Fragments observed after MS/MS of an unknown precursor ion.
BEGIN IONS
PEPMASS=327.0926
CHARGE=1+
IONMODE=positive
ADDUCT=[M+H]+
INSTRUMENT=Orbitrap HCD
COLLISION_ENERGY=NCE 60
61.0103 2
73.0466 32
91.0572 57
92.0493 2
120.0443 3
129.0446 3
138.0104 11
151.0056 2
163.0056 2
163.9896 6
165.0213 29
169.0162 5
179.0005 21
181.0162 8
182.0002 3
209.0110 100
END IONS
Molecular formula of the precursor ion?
C14H20ClN2O3Si+
Major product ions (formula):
209.0110 C9H6ClN2O2+, 181.0162 C8H6ClN2O+, 179.0005 C8H4ClN2O+, 169.0162 C7H6ClN2O+, 165.0213 C8H6ClN2+, 163.9896 C8H3ClNO+, 73.0466 C3H9Si+
Provide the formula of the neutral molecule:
C14H19ClN2O3Si
rdbe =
7
Which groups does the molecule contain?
carboxylic acid, pyridine, aryl chloride
Annotated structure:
C[Si](C)(C)CCOCn1ccc2c(Cl)c(C(=O)O)cnc21
